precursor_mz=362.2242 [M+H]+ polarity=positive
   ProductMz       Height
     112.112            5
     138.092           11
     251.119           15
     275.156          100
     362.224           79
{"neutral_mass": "361.2166", "formula": "C20H28FN3O2", "precursor_ion": "C20H29FN3O2+", "fragments": "275.156 C16H20FN2O+, 251.119 C13H16FN2O2+, 138.092 C8H12NO+", "smiles": "O=C(NCC(c1ccccc1F)N1CCOCC1)N1CCC2CCCC21", "instrument": "Bruker timsTOF Pro 2", "collision_energy": "20 eV", "ccs": "187.4"}
